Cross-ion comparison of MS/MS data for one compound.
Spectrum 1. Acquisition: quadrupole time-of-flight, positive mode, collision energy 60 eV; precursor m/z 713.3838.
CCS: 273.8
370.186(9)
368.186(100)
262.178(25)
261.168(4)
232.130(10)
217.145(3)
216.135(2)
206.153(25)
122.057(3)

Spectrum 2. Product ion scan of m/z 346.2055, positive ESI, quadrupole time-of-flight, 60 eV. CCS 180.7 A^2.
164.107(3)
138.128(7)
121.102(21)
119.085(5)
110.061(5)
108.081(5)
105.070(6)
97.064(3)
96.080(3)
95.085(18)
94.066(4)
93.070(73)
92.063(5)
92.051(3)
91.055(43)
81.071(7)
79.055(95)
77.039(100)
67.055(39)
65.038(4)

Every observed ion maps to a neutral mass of 345.1973 from 713.3838 as [2M+Na]+, 345.1982 from 346.2055 as [M+H]+.
- Which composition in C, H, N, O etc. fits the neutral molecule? C17H31NO4S
- Fragment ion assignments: from the [M+H]+ precursor, 93.070 C7H9+, 91.055 C7H7+, 79.055 C6H7+, 77.039 C6H5+, 67.055 C5H7+
- Predicted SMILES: CCOC1CC(NC(=O)C(C)S(=O)(=O)C(C)C)C12CCCCC2
